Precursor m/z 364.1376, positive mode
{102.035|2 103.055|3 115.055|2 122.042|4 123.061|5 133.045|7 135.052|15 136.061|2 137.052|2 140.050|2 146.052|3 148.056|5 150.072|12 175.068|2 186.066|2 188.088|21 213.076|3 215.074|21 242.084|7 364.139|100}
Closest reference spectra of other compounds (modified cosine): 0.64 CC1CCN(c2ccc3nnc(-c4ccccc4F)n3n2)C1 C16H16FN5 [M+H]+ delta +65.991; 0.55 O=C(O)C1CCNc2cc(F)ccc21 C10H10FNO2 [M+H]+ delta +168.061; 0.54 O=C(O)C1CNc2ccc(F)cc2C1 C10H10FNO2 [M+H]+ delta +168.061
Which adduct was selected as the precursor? [M+H]+
Which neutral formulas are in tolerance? C13H22ClN5O5 (-1.7 ppm), C20H15F2N5 (+2.1 ppm), C19H19F2NO4 (+5.8 ppm), C11H19ClFN9O2 (-8.5 ppm); 87 CHNOPSFCl formulas within 10 ppm
Empirical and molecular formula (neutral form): C20H15F2N5
Fragment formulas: 242.084 C12H9FN5+; 215.074 C11H8FN4+; 150.072 C9H9FN+; 148.056 C9H7FN+; 135.052 C5H5N5+; 133.045 C9H6F+; 123.061 C8H8F+; 122.042 C7H5FN+
Best-matching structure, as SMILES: Fc1ccccc1-c1nnc2ccc(N3CCc4c(F)cccc4C3)nn12
Q: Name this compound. 5-fluoro-2-[3-(2-fluorophenyl)-[1,2,4]triazolo[4,3-b]pyridazin-6-yl]-1,2,3,4-tetrahydroisoquinoline
Instrument: Bruker timsTOF Pro 2
CE: 20/40/60 eV combined
Collision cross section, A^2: 182.9
